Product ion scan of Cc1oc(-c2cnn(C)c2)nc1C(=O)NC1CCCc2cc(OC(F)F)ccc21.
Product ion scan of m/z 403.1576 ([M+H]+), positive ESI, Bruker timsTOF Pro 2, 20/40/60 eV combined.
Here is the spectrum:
strong (>30%): 129.071 147.081 190.062 197.078 [C11H11F2O+] 335.151 403.157 [C20H21F2N4O3+]
medium (5-30%): 120.056 [C6H6N3+] 207.088
CCS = 277.9
